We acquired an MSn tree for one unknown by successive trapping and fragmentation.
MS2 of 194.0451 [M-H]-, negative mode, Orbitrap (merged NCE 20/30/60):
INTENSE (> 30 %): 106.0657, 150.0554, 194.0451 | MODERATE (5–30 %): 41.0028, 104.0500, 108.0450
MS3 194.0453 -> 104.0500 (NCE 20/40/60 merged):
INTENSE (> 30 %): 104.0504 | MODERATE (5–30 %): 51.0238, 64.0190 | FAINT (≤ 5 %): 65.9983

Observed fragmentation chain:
C9H8NO4- -(C2H2O4)-> C7H6N-
formula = C9H9NO4
smiles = O=C(O)c1c(O)cc(=O)n2c1CCC2
